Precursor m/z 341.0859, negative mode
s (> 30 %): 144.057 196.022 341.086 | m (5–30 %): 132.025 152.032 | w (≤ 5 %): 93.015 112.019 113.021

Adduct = [M-H]-
Neutral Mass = 342.0928
Candidate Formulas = C17H12F2N4O2 (+1.0 ppm), C12H15F5N4S (-1.7 ppm), C11H18Cl2F2N6 (-1.8 ppm), C11H22N2O6S2 (+3.6 ppm); 97 CHNOPSFCl formulas within 10 ppm
Formula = C17H12F2N4O2
Groups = amide, benzene ring, aryl fluoride
Smiles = O=C(CNC(=O)c1cc(F)cc(F)c1)Nc1ccc2nccnc2c1
Instrument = Bruker timsTOF Pro 2
Collision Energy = stepped 20/40/60 eV
Ccs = 179.7
